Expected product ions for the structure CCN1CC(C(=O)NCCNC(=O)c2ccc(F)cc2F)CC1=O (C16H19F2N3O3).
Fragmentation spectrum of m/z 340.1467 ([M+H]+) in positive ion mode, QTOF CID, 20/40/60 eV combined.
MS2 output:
112.0768 3
113.0199 17
125.0709 6
126.0556 10
141.0153 100
183.0741 4
184.0575 58
201.0845 4
283.0899 23
340.1474 72
Ion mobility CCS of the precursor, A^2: 169.0
